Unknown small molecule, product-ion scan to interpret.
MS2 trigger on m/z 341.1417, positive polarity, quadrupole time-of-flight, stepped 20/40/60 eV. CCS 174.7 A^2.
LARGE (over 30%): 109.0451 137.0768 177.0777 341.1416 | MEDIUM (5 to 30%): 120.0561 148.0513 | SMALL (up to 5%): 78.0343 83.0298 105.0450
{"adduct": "[M+H]+", "formula": "C18H17FN4O2", "smiles": "c1(-c2noc(CNC(=O)C(C)(C)c3cccc(F)c3)n2)ccccn1", "name": "2-(3-fluorophenyl)-2-methyl-N-{[3-(pyridin-2-yl)-1,2,4-oxadiazol-5-yl]methyl}propanamide"}
